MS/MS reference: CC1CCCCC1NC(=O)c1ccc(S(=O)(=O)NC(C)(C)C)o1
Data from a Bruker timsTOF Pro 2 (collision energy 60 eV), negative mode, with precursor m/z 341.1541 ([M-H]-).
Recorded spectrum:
108.046; 17 / 109.017; 25 / 110.025; 100 / 120.011; 36 / 136.114; 22 / 149.047; 15 / 164.109; 22 / 206.121; 44
CCS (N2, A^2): 189.7
